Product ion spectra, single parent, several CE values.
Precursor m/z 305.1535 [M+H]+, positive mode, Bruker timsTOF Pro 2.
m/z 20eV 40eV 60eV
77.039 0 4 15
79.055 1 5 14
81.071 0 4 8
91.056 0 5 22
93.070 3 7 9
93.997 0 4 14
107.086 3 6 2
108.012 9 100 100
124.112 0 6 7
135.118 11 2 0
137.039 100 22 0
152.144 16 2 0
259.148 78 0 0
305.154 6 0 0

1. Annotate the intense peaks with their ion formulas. 259.148 C12H23N2O2S+, 152.144 C10H18N+, 135.118 C10H15+, 108.012 C2H6NO2S+, 93.997 CH4NO2S+, 91.056 C7H7+, 79.055 C6H7+, 77.039 C6H5+
2. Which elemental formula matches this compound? C13H24N2O4S
3. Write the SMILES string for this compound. CN(C)S(=O)(=O)NC(C(=O)O)C(C1CCC1)C1CCC1
